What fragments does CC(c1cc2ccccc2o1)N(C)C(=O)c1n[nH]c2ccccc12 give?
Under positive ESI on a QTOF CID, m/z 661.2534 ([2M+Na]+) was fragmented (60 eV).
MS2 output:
342.1218 999 C19H17N3NaO2+
198.0644 87 C9H9N3NaO+
145.0658 35 C10H9O+
